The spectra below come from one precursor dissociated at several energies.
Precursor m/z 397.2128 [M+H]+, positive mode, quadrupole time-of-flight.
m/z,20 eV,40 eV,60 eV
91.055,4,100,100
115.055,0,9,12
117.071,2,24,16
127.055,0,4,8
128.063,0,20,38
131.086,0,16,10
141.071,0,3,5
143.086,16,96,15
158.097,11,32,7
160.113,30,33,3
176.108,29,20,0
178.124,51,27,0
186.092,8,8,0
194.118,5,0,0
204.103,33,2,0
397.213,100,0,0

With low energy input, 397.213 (C23H29N2O4+) is the prominent product ion; with high energy input, 91.055 (C7H7+) is.
What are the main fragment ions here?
204.103 C12H14NO2+; 178.124 C11H16NO+; 176.108 C11H14NO+; 160.113 C11H14N+; 158.097 C11H12N+; 143.086 C11H11+; 131.086 C10H11+; 128.063 C10H8+
Chemical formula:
C23H28N2O4
Molecular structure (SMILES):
C(CCC(=O)O)(Cc1ccccc1)NC(=O)N1CCC(CO)(c2ccccc2)C1
State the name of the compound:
4-{[3-(hydroxymethyl)-3-phenylpyrrolidine-1-carbonyl]amino}-5-phenylpentanoic acid
